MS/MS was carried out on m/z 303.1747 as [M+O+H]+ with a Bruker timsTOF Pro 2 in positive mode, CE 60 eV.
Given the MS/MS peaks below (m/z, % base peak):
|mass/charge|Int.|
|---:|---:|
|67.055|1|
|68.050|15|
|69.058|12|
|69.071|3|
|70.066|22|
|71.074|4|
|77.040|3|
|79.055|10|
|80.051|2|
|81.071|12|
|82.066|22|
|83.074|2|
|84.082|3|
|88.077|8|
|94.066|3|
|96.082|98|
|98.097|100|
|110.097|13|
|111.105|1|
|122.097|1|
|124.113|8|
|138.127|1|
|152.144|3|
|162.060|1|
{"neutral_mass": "286.1715", "precursor_ion": "C14H27N2O3S+", "fragments": "98.097 C6H12N+; 96.082 C6H10N+; 82.066 C5H8N+; 70.066 C4H8N+; 68.050 C4H6N+", "diagnostic_ions": "70.066 = pyrrolinium (proline/pyrrolidine immonium)", "formula": "C14H26N2O2S", "rdbe": "3", "groups": "tertiary amine, sulfonamide, pyrrolidine", "smiles": "O=S(=O)(CC1CC1)N1CCCC(N2CCCC2)CC1"}
